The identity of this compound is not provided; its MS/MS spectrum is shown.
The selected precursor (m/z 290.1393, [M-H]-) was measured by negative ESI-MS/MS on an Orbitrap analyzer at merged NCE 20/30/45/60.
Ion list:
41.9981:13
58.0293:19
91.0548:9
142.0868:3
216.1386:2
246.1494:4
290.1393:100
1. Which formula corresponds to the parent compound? C16H21NO4
2. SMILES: O=C(CC1CCCCO1)NCCc1cccc(C(=O)O)c1
